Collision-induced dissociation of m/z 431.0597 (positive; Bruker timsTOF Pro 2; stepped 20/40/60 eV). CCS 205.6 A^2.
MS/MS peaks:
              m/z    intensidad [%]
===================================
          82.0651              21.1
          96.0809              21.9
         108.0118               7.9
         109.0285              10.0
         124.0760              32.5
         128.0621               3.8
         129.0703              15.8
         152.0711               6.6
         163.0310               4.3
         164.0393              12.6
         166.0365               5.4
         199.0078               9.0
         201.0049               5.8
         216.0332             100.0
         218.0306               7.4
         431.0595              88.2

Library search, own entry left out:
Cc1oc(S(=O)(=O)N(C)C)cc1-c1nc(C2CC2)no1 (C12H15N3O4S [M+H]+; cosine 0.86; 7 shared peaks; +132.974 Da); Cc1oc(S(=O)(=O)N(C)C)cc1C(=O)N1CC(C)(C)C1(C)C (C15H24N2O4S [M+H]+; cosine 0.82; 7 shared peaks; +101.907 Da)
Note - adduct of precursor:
[M+H]+
Anyone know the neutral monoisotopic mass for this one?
430.0521
Determine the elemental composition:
C18H20Cl2N2O4S
Which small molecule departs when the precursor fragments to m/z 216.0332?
C10H11Cl2N
Propose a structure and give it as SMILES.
Cc1oc(S(=O)(=O)N(C)C)cc1C(=O)N1CCc2c(Cl)cc(Cl)cc2C1C
